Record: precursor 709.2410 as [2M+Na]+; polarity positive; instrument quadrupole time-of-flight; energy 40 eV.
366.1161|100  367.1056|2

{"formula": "C14H16F3N5O2"}
